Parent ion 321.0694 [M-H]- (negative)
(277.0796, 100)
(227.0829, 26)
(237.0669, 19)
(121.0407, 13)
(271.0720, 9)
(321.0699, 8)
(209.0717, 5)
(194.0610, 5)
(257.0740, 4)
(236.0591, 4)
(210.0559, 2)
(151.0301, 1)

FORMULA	C15H12F2N2O4
PRECURSOR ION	C15H11F2N2O4-
FRAGMENTS	277.0796 C14H11F2N2O2-, 271.0720 C14H11N2O4-, 237.0669 C14H9N2O2-, 227.0829 C13H11N2O2-, 121.0407 C6H5N2O-
RDBE	10
SMILES	O=C(NCc1ccccc1OC(F)F)c1ccc(C(=O)O)nc1
NAME	5-({[2-(difluoromethoxy)phenyl]methyl}carbamoyl)pyridine-2-carboxylic acid
INSTRUMENT	Bruker timsTOF Pro 2
COLLISION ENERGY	20 eV
CCS	168.0
